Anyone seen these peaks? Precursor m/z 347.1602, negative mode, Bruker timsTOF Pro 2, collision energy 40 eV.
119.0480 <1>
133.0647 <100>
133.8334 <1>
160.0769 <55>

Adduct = [M+HCOO]-
Neutral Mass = 302.1630
Formula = C17H22N2O3
Fragments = 160.0769 C10H10NO-; 133.0647 C9H9O-
Smiles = Cc1c(CNC(=O)NC2CC(CCO)C2)oc2ccccc12
Name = 3-[3-(2-hydroxyethyl)cyclobutyl]-1-[(3-methyl-1-benzofuran-2-yl)methyl]urea
